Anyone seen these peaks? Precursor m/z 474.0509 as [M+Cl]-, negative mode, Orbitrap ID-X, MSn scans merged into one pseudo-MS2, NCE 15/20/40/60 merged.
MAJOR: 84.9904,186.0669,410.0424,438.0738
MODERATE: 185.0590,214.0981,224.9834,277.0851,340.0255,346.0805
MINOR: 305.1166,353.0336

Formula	C19H16F3N3O4S
Neutral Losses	ClH (hydrogen chloride) to 438.0738
Groups	aniline nitrogen, sulfonamide, benzene ring, trifluoromethyl
Smiles	CCOc1ccc(-c2cccc(NS(=O)(=O)c3ccc(OC(F)(F)F)cc3)c2)nn1
Name	N-[3-(6-ethoxypyridazin-3-yl)phenyl]-4-(trifluoromethoxy)benzene-1-sulfonamide
